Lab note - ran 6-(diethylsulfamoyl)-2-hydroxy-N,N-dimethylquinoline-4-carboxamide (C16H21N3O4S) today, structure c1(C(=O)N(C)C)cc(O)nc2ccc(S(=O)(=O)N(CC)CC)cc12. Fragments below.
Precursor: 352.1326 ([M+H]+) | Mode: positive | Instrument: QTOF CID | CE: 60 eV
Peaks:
1) 216.0899; 100.0
2) 145.0530; 57.7
3) 198.0795; 33.2
4) 143.0365; 28.5
5) 72.0447; 25.4
6) 127.0416; 22.6
7) 144.0445; 20.6
8) 201.0657; 18.6
